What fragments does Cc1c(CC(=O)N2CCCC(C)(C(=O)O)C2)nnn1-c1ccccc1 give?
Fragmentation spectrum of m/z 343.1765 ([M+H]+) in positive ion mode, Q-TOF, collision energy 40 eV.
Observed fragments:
81.0698	2	C6H9+
98.0966	71	C6H12N+
118.0653	5	C8H8N+
124.0757	5	C7H10NO+
130.0651	3
142.0867	38	C7H12NO2+
143.0736	5
144.0812	100
146.0967	5
172.0762	11
Collision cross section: 183.4
